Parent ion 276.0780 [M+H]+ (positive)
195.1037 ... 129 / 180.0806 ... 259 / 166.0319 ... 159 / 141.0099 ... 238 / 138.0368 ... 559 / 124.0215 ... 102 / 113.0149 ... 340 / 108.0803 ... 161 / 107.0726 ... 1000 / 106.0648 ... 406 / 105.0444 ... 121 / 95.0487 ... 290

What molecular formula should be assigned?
C15H14ClNO2
Which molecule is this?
(4-Chloro-phenyl)-o-tolylamino-acetic acid
What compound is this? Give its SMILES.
Cc1ccccc1NC(C(=O)O)c1ccc(Cl)cc1
Instrument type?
Orbitrap ID-X
Energy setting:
NCE 60%
